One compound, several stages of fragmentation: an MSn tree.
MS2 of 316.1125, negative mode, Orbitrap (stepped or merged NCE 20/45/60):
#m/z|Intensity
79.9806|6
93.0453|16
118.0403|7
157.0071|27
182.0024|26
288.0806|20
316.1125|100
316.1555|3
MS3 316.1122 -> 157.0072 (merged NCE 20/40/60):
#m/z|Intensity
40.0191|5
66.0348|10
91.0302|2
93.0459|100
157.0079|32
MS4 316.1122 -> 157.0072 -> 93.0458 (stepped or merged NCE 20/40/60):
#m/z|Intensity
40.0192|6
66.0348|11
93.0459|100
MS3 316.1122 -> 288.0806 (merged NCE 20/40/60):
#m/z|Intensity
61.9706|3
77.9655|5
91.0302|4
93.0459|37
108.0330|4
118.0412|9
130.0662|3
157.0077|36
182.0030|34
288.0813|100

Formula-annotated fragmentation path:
C16H18N3O2S- -(C11H13N)-> C5H5N2O2S- -(O2S)-> C5H5N2-
C16H18N3O2S- -(C2H4)-> C14H14N3O2S-
{"adduct": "[M-H]-", "formula": "C16H19N3O2S", "smiles": "O=S(N)(=O)c1cccnc1NCC1(c2ccccc2)CCC1"}
